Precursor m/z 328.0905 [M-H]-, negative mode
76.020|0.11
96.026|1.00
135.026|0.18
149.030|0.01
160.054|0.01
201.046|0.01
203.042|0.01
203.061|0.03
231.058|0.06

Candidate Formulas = C17H13F2N3O2 (+0.6 ppm), C14H14F3N3O3 (-2.9 ppm), C13H22Cl2FNO3 (+5.2 ppm), C10H24N3O3PS2 (-5.8 ppm), C12H16FN5O3S (+6.0 ppm); 63 CHNOPSFCl formulas within 10 ppm
Formula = C17H13F2N3O2
Rdbe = 12
Groups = amide; benzene ring; pyridine; aryl fluoride
Smiles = O=C(NCCc1coc(-c2ccc(F)cc2)n1)c1cncc(F)c1
Instrument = Bruker timsTOF Pro 2
Collision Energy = 40 eV
Ccs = 180.4
